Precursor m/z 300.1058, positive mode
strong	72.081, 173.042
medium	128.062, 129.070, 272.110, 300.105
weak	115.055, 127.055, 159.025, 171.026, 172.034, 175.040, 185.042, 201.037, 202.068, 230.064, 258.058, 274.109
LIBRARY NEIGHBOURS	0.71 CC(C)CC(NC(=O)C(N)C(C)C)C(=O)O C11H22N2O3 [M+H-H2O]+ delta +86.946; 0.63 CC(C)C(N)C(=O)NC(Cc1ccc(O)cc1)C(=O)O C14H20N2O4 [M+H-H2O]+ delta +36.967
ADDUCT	[M+H-NH3]+
NEUTRAL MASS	316.1245
CANDIDATE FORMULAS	C12H23F3N2S2 (-1.3 ppm), C17H20N2O2S (+1.7 ppm), C16H22ClFO3 (+2.9 ppm), C14H18F6O (-3.5 ppm), C12H26FO4PS (-7.2 ppm); 52 CHNOPSFCl formulas within 10 ppm
FORMULA	C17H20N2O2S
FRAGMENTS	173.042 C11H9S+, 129.070 C10H9+, 72.081 C4H10N+
SMILES	CC(C)N(CC(N)=O)C(=O)CSc1ccc2ccccc2c1
INSTRUMENT	Bruker timsTOF Pro 2
COLLISION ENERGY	stepped 20/40/60 eV
CCS	164.4
